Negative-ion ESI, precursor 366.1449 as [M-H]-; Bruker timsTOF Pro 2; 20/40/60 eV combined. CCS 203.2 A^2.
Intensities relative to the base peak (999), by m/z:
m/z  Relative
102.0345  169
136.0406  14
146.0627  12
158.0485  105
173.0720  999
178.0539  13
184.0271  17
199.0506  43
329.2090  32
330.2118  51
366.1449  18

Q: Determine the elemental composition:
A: C20H21N3O4
Q: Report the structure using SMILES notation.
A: COc1cc(C)c(NC(=O)Cc2nn(C)c(=O)c3ccccc23)cc1OC
